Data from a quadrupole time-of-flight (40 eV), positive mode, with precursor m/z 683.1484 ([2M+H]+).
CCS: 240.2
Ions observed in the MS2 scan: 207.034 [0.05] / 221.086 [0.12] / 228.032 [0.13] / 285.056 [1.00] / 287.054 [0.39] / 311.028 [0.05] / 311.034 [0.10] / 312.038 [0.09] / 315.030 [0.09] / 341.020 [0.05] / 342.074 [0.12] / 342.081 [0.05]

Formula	C15H17Cl2N3O2
Smiles	C1CN(C(=O)CNC(=O)NC)CC=C1c1ccc(Cl)c(Cl)c1
Name	1-{2-[4-(3,4-dichlorophenyl)-1,2,3,6-tetrahydropyridin-1-yl]-2-oxoethyl}-3-methylurea
